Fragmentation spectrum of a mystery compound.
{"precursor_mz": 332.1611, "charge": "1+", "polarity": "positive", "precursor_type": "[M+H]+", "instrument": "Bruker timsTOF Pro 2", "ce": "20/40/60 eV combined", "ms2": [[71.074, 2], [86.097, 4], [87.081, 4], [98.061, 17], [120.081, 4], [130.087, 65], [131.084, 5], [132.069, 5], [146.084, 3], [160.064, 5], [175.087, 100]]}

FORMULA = C17H21N3O4
SMILES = COC(=O)NC(C(=O)Nc1cccc(-c2ncco2)c1C)C(C)C
